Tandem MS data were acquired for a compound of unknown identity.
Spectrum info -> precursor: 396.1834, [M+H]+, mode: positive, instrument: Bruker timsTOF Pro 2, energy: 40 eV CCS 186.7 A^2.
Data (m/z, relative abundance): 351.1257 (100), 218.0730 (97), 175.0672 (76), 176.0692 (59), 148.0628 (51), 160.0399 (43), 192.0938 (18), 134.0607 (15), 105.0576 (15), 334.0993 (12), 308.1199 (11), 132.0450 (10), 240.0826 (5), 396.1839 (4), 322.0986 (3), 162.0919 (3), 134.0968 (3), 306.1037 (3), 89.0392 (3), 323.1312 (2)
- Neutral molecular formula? C21H22FN5O2
- Enter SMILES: CN(C)C(=O)c1ccc(CNC(=O)NCc2ccc(-n3ccnc3)c(F)c2)cc1
- What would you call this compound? 4-{[({[3-fluoro-4-(1H-imidazol-1-yl)phenyl]methyl}carbamoyl)amino]methyl}-N,N-dimethylbenzamide
